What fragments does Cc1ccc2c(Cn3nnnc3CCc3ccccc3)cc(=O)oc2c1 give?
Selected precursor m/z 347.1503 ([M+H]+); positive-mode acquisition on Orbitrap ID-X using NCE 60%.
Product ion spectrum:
{"ions": [[161.0597, 100], [145.0647, 59], [129.0698, 21], [128.0619, 43], [117.0698, 67], [115.0541, 88], [105.0697, 90], [91.0541, 61], [79.0541, 9]]}
